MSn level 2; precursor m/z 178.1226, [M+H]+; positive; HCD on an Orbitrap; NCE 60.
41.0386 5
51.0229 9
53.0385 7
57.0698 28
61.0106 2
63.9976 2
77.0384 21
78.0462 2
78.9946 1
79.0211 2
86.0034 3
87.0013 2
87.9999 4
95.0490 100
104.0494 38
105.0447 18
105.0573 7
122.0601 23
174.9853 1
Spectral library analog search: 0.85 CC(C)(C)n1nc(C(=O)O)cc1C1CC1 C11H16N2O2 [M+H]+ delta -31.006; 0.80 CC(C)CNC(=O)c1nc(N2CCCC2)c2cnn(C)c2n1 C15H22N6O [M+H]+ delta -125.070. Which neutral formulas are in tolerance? C11H15NO (-0.2 ppm). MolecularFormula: C11H15NO. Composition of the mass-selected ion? C11H16NO+. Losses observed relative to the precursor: C4H8 (butene) to 122.0601. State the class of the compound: Benzene and substituted derivatives. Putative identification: n-tert-butyl-alpha-phenylnitrone. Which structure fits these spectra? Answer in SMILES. CC(C)(C)[N+]([O-])=Cc1ccccc1.
